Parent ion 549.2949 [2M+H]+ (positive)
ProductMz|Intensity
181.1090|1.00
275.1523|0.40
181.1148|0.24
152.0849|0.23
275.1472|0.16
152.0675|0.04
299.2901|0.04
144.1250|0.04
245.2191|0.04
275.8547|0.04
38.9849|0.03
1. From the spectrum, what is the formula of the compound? C14H18N4O2
2. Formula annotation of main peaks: 181.1090 C8H13N4O+
3. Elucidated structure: C1(C(=O)N2CCC(c3cc(O)nc(N)n3)C2)CC=CC1
4. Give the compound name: 2-amino-6-[1-(cyclopent-3-ene-1-carbonyl)pyrrolidin-3-yl]pyrimidin-4-ol
5. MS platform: Bruker timsTOF Pro 2
6. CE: 60 eV
7. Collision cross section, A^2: 291.9
